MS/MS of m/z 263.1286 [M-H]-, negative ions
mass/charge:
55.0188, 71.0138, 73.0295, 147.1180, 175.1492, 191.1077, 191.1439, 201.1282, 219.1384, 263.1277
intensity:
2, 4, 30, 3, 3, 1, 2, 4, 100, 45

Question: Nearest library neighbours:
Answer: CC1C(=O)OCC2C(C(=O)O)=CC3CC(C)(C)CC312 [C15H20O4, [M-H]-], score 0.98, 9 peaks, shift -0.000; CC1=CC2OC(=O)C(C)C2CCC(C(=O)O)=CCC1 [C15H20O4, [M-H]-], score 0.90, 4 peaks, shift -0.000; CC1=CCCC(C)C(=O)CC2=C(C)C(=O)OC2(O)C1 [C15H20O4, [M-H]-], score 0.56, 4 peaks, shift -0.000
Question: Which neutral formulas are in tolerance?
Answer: C15H20O4 (-1.1 ppm), C10H21ClN4O2 (+2.2 ppm), C8H20N6O2S (-3.7 ppm); 7 CHNOPSFCl formulas within 5 ppm
Question: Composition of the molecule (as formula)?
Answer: C15H20O4
Question: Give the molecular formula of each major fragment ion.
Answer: 219.1384 C14H19O2-, 201.1282 C14H17O-, 71.0138 C3H3O2-
Question: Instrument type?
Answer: Orbitrap ID-X
Question: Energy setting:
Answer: 30% (normalized)
